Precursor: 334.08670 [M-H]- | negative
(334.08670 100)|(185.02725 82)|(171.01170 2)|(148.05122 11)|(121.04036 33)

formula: C15H17N3O4S
fragments: 185.02725 C8H9O3S-; 148.05122 C7H6N3O-; 121.04036 C6H5N2O-
rdbe: 9
smiles: COc1ccc(C)cc1S(=O)(=O)N1CCc2nc[nH]c(=O)c2C1
instrument: Orbitrap ID-X
collision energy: NCE 20
